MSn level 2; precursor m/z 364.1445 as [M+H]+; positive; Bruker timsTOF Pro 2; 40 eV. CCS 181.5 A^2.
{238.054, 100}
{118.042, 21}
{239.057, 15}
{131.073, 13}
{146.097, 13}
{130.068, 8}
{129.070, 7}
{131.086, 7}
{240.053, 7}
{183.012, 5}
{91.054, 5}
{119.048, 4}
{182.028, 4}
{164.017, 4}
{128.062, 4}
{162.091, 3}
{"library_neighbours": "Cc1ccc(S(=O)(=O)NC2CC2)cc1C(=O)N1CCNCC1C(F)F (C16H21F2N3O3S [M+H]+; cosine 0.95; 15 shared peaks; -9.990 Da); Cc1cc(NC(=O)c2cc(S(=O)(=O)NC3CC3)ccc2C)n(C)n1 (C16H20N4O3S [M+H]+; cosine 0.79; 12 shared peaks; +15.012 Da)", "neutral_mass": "363.1365", "formula": "C16H21N5O3S", "fragments": "238.054 C11H12NO3S+, 183.012 C8H7O3S+, 182.028 C8H8NO2S+, 164.017 C8H6NOS+, 162.091 C10H12NO+, 146.097 C10H12N+, 131.073 C9H9N+, 91.054 C7H7+", "smiles": "Cc1ccc(S(=O)(=O)NC2CC2)cc1C(=O)N(C)Cc1nncn1C"}
